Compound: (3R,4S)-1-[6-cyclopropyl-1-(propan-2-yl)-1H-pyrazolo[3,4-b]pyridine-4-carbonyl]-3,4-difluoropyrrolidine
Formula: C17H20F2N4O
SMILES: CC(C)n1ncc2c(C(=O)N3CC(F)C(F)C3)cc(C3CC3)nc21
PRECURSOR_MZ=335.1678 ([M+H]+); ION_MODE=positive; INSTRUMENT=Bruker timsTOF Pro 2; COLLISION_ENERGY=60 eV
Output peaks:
293.121 = 16
253.109 = 19
225.113 = 17
160.086 = 50
159.079 = 100
158.072 = 46
132.069 = 52
131.061 = 32
130.065 = 15
117.057 = 23
104.050 = 18
91.030 = 16
